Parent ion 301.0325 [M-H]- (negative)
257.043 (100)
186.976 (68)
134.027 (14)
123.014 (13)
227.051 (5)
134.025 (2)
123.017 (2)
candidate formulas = C11H14N2O4S2 (+0.9 ppm), C19H10O2S (-1.2 ppm), C12H10N6S2 (-3.5 ppm), C9H17ClFN2O2PS (-7.7 ppm); 72 CHNOPSFCl formulas within 10 ppm
formula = C11H14N2O4S2
smiles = O=C(O)CSc1ccc(S(=O)(=O)N2CCCC2)cn1
instrument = Bruker timsTOF Pro 2
collision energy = 20 eV
ccs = 165.2
